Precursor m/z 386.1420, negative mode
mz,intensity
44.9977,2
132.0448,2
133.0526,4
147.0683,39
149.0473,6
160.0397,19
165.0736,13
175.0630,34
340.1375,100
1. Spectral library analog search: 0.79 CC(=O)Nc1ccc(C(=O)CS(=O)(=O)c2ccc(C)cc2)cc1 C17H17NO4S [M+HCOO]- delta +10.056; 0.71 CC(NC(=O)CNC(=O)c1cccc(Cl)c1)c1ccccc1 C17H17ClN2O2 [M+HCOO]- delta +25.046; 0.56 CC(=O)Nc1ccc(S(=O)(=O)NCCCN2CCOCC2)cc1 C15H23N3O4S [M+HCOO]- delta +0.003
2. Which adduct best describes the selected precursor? [M+HCOO]-
3. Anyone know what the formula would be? C20H23NO2S
4. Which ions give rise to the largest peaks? 340.1375 C20H22NO2S-, 175.0630 C10H9NO2-, 165.0736 C10H13S-, 160.0397 C9H6NO2-, 149.0473 C8H7NO2-, 147.0683 C9H9NO-, 133.0526 C8H7NO-
5. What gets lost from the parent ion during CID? CH2O2 (formic acid from the adduct) to 340.1375
6. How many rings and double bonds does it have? 10
7. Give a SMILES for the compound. CC(C)(C)c1ccc(SCC(=O)c2ccc(NC(C)=O)cc2)cc1
8. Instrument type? Orbitrap ID-X
9. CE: merged NCE 15/20/60
